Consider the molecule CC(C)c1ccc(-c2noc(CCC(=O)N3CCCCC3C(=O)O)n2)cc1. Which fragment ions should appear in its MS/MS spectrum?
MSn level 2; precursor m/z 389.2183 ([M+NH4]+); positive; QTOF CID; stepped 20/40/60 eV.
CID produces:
**>30%** 344.161 [C18H22N3O4+] 177.103
**5-30%** 140.071 [C7H10NO2+] 112.076 [C6H10NO+]
**<5%** 389.220 326.151 [C18H20N3O3+] 168.067 [C8H10NO3+] 160.076
CCS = 193.6
